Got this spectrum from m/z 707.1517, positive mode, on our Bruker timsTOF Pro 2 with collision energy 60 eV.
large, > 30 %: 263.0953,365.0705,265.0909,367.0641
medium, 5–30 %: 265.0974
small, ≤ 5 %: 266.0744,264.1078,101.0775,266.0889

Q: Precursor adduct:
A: [2M+Na]+
Q: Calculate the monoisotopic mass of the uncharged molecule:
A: 342.0805
Q: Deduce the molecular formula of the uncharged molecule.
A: C15H19ClN2O3S
